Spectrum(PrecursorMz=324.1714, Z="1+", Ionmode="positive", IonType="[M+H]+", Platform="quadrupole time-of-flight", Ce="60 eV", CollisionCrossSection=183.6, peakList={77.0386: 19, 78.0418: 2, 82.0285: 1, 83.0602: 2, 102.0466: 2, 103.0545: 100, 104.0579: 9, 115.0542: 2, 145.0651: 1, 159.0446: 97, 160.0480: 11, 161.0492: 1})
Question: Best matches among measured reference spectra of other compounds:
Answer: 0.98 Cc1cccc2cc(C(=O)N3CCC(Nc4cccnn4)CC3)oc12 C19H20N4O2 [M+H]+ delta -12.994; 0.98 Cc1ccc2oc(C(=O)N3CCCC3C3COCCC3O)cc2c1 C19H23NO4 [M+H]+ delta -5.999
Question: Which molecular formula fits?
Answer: C19H21N3O2
Question: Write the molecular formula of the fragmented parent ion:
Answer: C19H22N3O2+
Question: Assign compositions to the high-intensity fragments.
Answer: 159.0446 C10H7O2+, 103.0545 C8H7+, 77.0386 C6H5+
Question: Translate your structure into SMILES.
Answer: C1CC(n2ccnc2C)CN(C(=O)c2cc3cc(C)ccc3o2)C1
